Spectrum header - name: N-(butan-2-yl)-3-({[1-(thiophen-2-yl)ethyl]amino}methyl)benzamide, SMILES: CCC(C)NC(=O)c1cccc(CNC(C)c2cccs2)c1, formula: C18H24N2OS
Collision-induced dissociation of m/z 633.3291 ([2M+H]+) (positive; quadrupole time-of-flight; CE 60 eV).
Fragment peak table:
77.0397  3 "C6H5+"
91.0549  3 "C7H7+"
111.0272  100 "C6H7S+"
119.0498  92 "C8H7O+"
134.0609  11 "C8H8NO+"
190.1237  88 "C12H16NO+"
207.1497  29 "C12H19N2O+"
Collision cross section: 246.9
